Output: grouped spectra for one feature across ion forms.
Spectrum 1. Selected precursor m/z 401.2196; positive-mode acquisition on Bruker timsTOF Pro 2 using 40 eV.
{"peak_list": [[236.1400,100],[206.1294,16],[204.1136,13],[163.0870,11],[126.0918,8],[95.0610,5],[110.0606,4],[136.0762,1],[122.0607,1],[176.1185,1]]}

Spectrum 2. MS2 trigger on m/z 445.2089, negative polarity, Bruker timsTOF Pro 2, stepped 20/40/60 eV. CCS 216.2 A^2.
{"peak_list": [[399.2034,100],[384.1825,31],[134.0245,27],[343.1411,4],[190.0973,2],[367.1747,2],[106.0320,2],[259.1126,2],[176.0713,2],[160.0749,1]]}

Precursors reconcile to 400.2123 from 401.2196 as [M+H]+, 400.2107 from 445.2089 as [M+HCOO]-.
1. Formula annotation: C21H28N4O4
2. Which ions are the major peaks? from the [M+H]+ precursor, 236.1400 C12H18N3O2+, 206.1294 C11H16N3O+, 204.1136 C11H14N3O+, 163.0870 C9H11N2O+, 126.0918 C7H12NO+
3. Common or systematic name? 3-[4-(3-cyclopropyl-1,2,4-oxadiazol-5-yl)-4-methoxypiperidin-1-yl]-N-(4-methoxyphenyl)propanamide
4. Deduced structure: COc1ccc(NC(=O)CCN2CCC(OC)(c3nc(C4CC4)no3)CC2)cc1
